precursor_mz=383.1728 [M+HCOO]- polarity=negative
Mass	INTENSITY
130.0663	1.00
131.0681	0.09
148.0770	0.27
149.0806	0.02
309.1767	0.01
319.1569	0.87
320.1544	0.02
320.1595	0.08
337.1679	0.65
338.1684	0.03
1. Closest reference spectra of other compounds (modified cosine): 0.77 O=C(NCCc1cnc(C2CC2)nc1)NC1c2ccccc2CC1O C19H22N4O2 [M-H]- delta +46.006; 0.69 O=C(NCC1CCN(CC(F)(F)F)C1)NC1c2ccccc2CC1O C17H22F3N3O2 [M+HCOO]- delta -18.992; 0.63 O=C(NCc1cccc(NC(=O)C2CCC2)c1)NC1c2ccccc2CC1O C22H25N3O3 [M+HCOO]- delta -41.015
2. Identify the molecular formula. C19H22N4O2
3. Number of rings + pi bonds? 11
4. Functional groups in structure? alcohol; urea; benzene ring; pyridine; pyrrolidine
5. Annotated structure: O=C(NC1CCN(c2ccccn2)C1)NC1c2ccccc2CC1O
6. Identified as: 3-[(1R,2S)-2-hydroxy-2,3-dihydro-1H-inden-1-yl]-1-[1-(pyridin-2-yl)pyrrolidin-3-yl]urea
7. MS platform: Bruker timsTOF Pro 2
8. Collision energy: 20/40/60 eV combined
9. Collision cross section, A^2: 199.2
